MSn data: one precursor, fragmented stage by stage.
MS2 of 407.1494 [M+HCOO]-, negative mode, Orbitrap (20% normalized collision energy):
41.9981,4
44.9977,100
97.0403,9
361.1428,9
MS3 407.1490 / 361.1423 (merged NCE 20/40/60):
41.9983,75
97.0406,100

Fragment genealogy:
C19H24ClN4O4-, minus CH2O2 gives C18H22ClN4O2-
formula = C18H23ClN4O2
smiles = CCc1nnc(CNc2ccc(C(=O)N3CCCCC3C)c(Cl)c2)o1
name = 3-chloro-N-[(5-ethyl-1,3,4-oxadiazol-2-yl)methyl]-4-(2-methylpiperidine-1-carbonyl)aniline
